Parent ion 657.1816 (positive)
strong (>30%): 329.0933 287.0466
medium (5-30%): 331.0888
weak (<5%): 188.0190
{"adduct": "[2M+H]+", "formula": "C15H15F3N2OS", "fragments": "329.0933 C15H16F3N2OS+", "instrument": "Bruker timsTOF Pro 2", "collision_energy": "40 eV"}
